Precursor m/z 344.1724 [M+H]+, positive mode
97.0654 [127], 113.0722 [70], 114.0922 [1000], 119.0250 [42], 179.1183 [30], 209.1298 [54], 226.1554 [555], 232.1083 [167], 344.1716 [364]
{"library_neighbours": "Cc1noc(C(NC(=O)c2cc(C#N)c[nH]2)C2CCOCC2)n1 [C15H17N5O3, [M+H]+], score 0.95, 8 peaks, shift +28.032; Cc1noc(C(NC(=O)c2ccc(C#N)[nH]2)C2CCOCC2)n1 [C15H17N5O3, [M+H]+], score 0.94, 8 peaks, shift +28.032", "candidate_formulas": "C14H30FNO3S2 (0.0 ppm), C17H21N5O3 (+2.0 ppm), C17H29NO2S2 (+3.4 ppm), C15H18FN9 (-5.2 ppm), C16H25NO7 (+5.9 ppm); 42 CHNOPSFCl formulas within 10 ppm", "formula": "C17H21N5O3", "smiles": "CC(C)c1noc(C(NC(=O)c2cc(C#N)c[nH]2)C2CCOCC2)n1", "name": "4-cyano-N-[(oxan-4-yl)[3-(propan-2-yl)-1,2,4-oxadiazol-5-yl]methyl]-1H-pyrrole-2-carboxamide", "instrument": "Bruker timsTOF Pro 2", "collision_energy": "20 eV", "ccs": "188.8"}
